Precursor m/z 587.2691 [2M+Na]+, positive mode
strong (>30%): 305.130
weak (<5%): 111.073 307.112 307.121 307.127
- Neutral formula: C14H22N2O2S
- Which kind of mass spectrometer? Bruker timsTOF Pro 2
- CE: 20/40/60 eV combined
- Collision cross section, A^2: 240.1
